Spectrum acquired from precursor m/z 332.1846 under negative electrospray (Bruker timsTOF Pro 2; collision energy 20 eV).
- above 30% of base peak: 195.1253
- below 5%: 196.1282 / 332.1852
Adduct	[M-H]-
Formula	C15H23N7O2
Fragments	195.1253 C9H15N4O-
Groups	methoxy; urea; piperidine; pyrazole
Smiles	COCc1nc(C2CCCCN2C(=O)NCc2ccnn2C)n[nH]1
